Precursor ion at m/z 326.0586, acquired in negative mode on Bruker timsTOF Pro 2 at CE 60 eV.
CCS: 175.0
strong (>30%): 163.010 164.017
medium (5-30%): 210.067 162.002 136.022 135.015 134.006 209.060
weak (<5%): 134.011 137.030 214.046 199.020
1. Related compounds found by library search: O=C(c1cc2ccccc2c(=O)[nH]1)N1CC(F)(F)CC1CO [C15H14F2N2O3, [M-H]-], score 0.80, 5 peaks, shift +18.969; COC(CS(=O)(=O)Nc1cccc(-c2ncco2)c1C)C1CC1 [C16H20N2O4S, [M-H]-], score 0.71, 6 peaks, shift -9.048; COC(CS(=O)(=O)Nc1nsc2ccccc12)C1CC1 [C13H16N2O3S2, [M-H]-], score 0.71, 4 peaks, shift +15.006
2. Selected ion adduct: [M-H]-
3. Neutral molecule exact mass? 327.0653
4. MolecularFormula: C14H12F3N3OS
5. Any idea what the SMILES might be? Cc1cc(Sc2ncccn2)ccc1NC(=O)CC(F)(F)F
